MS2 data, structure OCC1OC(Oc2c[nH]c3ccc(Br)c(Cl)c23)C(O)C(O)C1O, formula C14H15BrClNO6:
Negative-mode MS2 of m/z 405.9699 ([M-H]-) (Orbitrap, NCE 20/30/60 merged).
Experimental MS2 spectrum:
78.9181	100
242.9074	48
243.9152	9
249.9491	7
285.9257	21
297.9256	6
405.9677	7
